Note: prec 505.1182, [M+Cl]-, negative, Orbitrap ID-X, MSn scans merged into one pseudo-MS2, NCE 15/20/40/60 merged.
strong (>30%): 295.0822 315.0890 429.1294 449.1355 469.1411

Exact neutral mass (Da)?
470.1501
Based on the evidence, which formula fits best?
C23H21F3N6S
Give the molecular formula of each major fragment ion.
469.1411 C23H20F3N6S-, 449.1355 C23H19F2N6S-, 429.1294 C23H18FN6S-, 315.0890 C13H14F3N4S-
Annotated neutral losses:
ClH (hydrogen chloride) to 469.1411
Sum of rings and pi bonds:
15
Class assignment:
Organoheterocyclic compounds > Thienopyrimidines
Which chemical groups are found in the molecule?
tertiary amine, nitrile, benzene ring, indole, piperidine, thiophene, pyrimidine
Structure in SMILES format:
N#Cc1cc2cc(CN3CCC(Nc4ncnc5sc(CC(F)(F)F)cc45)CC3)ccc2[nH]1
